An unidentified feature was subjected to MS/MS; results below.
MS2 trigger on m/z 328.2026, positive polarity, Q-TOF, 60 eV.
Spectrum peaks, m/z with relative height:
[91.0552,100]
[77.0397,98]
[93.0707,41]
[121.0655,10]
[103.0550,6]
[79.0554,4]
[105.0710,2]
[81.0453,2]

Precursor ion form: [M+H]+. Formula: C19H25N3O2. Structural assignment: c1nn(CC2CC2)cc1C1OCCC1NCc1ccc(CO)cc1. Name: [4-({[(2R,3S)-2-[1-(cyclopropylmethyl)-1H-pyrazol-4-yl]oxolan-3-yl]amino}methyl)phenyl]methanol.
